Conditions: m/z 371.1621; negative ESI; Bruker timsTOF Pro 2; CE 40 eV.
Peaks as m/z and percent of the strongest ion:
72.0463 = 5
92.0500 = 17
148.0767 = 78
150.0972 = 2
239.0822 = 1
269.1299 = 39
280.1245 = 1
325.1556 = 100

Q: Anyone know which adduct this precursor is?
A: [M+HCOO]-
Q: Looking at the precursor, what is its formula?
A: C20H23N2O5-
Q: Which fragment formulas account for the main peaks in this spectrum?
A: 325.1556 C19H21N2O3-; 269.1299 C16H17N2O2-; 148.0767 C9H10NO-
Q: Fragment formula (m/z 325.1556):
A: C19H21N2O3-
Q: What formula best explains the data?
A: C19H22N2O3
Q: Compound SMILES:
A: CCOCc1cccc(NC(=O)c2cccc(NC(=O)CC)c2)c1
